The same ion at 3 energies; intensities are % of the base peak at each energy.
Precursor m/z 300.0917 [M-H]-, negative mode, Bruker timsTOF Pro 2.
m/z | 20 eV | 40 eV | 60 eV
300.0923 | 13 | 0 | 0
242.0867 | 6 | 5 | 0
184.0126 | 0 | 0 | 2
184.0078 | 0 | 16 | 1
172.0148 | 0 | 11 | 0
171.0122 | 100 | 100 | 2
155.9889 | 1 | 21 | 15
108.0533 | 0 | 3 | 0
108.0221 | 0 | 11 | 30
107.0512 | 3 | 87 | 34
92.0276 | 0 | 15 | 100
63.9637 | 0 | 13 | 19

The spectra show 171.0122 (C7H7O3S-) as the strongest signal at low energy, with 92.0276 (C6H4O-) taking its place at high energy.
Determine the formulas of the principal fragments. 184.0078 C7H6NO3S-, 171.0122 C7H7O3S-, 155.9889 C6H4O3S-, 107.0512 C7H7O-, 92.0276 C6H4O-, 63.9637 O2S-. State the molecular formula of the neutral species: C13H19NO5S. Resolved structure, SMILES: COc1ccc(S(=O)(=O)N(CC(=O)O)CC(C)C)cc1. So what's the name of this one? 2-[N-(2-methylpropyl)-4-methoxybenzenesulfonamido]acetic acid.
